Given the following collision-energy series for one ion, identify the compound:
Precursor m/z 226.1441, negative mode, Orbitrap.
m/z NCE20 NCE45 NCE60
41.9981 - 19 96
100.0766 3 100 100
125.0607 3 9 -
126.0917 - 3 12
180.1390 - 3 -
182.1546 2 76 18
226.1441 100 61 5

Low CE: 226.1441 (C12H20NO3-) most intense. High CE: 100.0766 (C5H10NO-) most intense.
Adduct	[M-H]-
Fragments	182.1546 C11H20NO-, 126.0917 C7H12NO-, 100.0766 C5H10NO-, 41.9981 CNO-
Formula	C12H21NO3
Smiles	CC(C)(C)C(=O)NC1CCC(C(=O)O)CC1
Name	4-(2,2-dimethylpropanamido)cyclohexane-1-carboxylic acid
